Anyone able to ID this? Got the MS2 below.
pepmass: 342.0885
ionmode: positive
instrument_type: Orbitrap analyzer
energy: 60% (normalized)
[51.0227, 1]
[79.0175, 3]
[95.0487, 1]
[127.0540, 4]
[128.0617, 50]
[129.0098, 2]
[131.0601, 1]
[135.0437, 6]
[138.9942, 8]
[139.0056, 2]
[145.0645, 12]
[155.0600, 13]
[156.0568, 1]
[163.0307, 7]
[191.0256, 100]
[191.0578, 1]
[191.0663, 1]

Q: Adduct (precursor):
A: [M+H]+
Q: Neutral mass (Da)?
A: 341.0819
Q: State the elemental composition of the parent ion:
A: C19H17ClNO3+
Q: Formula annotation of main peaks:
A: 191.0256 C11H8ClO+; 163.0307 C10H8Cl+; 145.0645 C10H9O+; 135.0437 C8H7O2+; 128.0617 C10H8+; 127.0540 C10H7+
Q: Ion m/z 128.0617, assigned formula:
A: C10H8+
Q: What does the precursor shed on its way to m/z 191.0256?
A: C8H9NO2
Q: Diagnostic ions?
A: 135.0437 = methylenedioxybenzyl or methoxybenzoyl
Q: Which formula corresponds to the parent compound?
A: C19H16ClNO3
Q: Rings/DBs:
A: 12
Q: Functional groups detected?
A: secondary amine, benzene ring, furan, aryl chloride
Q: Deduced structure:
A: Clc1cccc(-c2ccc(CNCc3ccc4c(c3)OCO4)o2)c1
